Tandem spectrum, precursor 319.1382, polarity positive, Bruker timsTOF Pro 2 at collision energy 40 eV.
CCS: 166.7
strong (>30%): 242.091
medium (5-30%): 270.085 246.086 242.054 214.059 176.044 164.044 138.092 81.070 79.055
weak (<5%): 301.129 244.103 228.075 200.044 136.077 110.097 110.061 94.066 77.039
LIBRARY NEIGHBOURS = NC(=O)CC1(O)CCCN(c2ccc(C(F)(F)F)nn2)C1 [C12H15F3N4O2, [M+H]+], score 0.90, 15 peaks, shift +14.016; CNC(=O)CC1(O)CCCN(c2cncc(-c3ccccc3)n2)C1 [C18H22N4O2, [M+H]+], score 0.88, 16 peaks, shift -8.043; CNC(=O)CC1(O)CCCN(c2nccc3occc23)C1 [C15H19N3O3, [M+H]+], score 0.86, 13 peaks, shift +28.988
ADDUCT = [M+H]+
CANDIDATE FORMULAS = C15H21ClF2N2O (-0.4 ppm), C13H17F3N4O2 (+1.8 ppm), C10H19ClN8O2 (-3.2 ppm), C13H25F3OS2 (+3.2 ppm), C13H23ClN4OS (+8.8 ppm); 45 CHNOPSFCl formulas within 10 ppm
FORMULA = C13H17F3N4O2
PRECURSOR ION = C13H18F3N4O2+
FRAGMENTS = 270.085 C12H11F3N3O+, 242.091 C11H11F3N3+, 242.054 C10H7F3N3O+, 214.059 C9H7F3N3+, 176.044 C6H5F3N3+, 164.044 C5H5F3N3+, 81.070 C6H9+, 79.055 C6H7+
SMILES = c1(C(F)(F)F)ccc(N2CCCC(O)(CC(=O)NC)C2)nn1
